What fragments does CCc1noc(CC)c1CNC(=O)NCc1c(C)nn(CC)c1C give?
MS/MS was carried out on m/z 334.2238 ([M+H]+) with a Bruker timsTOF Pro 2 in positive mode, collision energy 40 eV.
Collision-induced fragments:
97.0763:5%, 109.0764:39%, 110.0605:3%, 125.1078:23%, 137.1079:100%, 152.0821:3%, 180.1137:46%, 181.0976:4%
Ion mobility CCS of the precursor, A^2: 175.0
